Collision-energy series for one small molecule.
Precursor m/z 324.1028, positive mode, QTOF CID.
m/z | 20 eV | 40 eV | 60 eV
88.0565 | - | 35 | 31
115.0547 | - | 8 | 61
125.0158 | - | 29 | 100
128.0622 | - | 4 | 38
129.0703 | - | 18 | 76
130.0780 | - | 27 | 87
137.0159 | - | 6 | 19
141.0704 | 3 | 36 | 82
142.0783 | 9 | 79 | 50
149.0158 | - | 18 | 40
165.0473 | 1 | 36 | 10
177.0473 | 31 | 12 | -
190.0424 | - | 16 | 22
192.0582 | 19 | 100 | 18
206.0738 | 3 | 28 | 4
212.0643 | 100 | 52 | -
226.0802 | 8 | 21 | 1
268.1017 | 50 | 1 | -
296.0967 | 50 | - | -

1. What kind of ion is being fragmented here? [M+H]+
2. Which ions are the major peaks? 226.0802 C12H14ClFN+, 212.0643 C11H12ClFN+, 149.0158 C9H6Cl+, 141.0704 C11H9+, 129.0703 C10H9+, 115.0547 C9H7+
3. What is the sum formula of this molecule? C14H15ClFN5O
4. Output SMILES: O=C(Cn1cnnn1)N1CCC(F)(c2ccccc2Cl)CC1
